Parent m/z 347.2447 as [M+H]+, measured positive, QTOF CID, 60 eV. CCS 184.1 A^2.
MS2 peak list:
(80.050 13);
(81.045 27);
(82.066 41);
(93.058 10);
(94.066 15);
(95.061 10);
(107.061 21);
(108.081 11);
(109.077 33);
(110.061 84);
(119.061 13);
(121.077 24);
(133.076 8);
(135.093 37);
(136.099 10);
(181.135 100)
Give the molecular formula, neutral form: C19H30N4O2. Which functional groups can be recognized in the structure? secondary amine; pyrazole. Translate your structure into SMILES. CCc1noc(CC)c1CNCC1CCCOC1c1ccnn1CC. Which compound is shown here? [(3,5-diethyl-1,2-oxazol-4-yl)methyl]({[(2R,3S)-2-(1-ethyl-1H-pyrazol-5-yl)oxan-3-yl]methyl})amine.
